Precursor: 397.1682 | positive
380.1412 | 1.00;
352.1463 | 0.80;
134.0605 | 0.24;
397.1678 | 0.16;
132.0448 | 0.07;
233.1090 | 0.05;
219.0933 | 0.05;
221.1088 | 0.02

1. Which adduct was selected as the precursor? [M+H]+
2. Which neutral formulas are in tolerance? C21H21FN4O3 (+2.9 ppm), C11H27F3N6O2S2 (+5.1 ppm), C15H25F5O6 (+9.6 ppm); 119 CHNOPSFCl formulas within 10 ppm
3. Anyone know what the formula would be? C21H21FN4O3
4. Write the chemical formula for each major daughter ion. 380.1412 C21H19FN3O3+; 352.1463 C20H19FN3O2+; 233.1090 C13H14FN2O+; 219.0933 C12H12FN2O+; 134.0605 C8H8NO+; 132.0448 C8H6NO+
5. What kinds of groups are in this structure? amide; aniline nitrogen; benzene ring; piperidine; aryl fluoride
6. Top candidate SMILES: NC(=O)c1ccccc1NCC(=O)N1CCC(c2noc3cc(F)ccc23)CC1
7. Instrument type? Bruker timsTOF Pro 2
8. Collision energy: 20 eV
9. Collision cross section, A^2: 195.6
